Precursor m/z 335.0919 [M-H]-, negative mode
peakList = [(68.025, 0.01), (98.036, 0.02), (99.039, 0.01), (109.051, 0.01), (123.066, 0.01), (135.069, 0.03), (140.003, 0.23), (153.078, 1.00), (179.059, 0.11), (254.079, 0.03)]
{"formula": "C15H17ClN4O3", "precursor_ion": "C15H16ClN4O3-", "fragments": "153.078 C6H9N4O-", "smiles": "COc1cccc(Cl)c1CC(=O)NC1CCOC1c1ncn[nH]1", "instrument": "Bruker timsTOF Pro 2", "collision_energy": "40 eV", "ccs": "178.7"}
